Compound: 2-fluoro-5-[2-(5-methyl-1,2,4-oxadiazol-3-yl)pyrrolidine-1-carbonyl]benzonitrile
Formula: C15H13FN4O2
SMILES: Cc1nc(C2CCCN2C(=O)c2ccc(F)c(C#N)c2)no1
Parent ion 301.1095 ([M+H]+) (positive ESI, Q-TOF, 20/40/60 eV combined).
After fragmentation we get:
100.0184 : 116 <C7H2N+>; 120.0247 : 345 <C7H3FN+>; 148.0196 : 999 <C8H3FNO+>; 217.0775 : 229 <C12H10FN2O+>; 301.1097 : 38 <C15H14FN4O2+>
Collision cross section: 169.5
